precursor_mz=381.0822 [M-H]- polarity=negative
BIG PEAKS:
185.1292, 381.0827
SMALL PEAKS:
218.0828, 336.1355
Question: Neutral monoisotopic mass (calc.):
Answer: 382.0892
Question: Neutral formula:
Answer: C17H23BrN2O3
Question: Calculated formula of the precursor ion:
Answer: C17H22BrN2O3-
Question: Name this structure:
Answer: 2-({1-[2-(2-bromophenyl)acetyl]piperidin-4-yl}(ethyl)amino)acetic acid
Question: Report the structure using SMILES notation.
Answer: Brc1ccccc1CC(=O)N1CCC(N(CC)CC(=O)O)CC1
Question: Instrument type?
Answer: Bruker timsTOF Pro 2
Question: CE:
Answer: 20 eV
Question: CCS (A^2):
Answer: 180.8
